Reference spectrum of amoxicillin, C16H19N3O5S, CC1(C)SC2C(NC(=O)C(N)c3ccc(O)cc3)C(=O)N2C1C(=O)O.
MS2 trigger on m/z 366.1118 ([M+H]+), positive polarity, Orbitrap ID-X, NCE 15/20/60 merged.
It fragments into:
Mz:70.0651 ab:9 ann:C4H8N+
Mz:86.0057 ab:10
Mz:114.0009 ab:64 ann:C4H4NOS+
Mz:114.0371 ab:69 ann:C5H8NS+
Mz:134.0601 ab:23 ann:C8H8NO+
Mz:160.0429 ab:100 ann:C6H10NO2S+
Mz:207.0770 ab:9 ann:C10H11N2O3+
Mz:208.0433 ab:36 ann:C10H10NO2S+
